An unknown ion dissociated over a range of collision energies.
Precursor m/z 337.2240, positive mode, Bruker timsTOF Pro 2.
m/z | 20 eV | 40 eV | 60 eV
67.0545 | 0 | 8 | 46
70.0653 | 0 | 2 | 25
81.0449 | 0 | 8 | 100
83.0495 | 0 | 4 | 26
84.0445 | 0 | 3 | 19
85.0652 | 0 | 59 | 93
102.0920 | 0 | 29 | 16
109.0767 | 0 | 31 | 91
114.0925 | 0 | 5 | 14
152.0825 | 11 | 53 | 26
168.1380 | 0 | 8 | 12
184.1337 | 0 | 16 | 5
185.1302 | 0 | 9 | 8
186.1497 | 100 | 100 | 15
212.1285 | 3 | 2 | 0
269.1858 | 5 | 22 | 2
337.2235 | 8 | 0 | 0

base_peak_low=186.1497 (C10H20NO2+); base_peak_high=81.0449 (C4H5N2+)
1. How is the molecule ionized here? [M+H]+
2. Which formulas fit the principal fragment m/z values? 269.1858 C14H25N2O3+; 186.1497 C10H20NO2+; 184.1337 C10H18NO2+; 168.1380 C10H18NO+; 152.0825 C7H10N3O+; 114.0925 C6H12NO+; 109.0767 C6H9N2+; 102.0920 C5H12NO+
3. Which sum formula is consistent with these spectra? C17H28N4O3
4. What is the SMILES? CC(Cn1cccn1)NC(=O)N(CC1CCCO1)CC1CCCO1
